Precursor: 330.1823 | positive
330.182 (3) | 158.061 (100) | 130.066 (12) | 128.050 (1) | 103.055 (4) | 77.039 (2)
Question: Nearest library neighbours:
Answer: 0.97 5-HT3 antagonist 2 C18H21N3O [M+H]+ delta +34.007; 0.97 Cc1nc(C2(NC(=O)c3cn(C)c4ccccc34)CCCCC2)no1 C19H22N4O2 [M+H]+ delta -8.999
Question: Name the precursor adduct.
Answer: [M+H]+
Question: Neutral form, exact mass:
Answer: 329.1739
Question: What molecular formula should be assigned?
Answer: C18H23N3O3
Question: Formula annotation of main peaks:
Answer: 158.061 C10H8NO+, 130.066 C9H8N+
Question: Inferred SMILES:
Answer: CC(CC(=O)O)N1CCN(C(=O)c2cn(C)c3ccccc23)CC1
Question: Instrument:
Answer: Bruker timsTOF Pro 2
Question: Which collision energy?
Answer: 20/40/60 eV combined
Question: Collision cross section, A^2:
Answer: 183.6
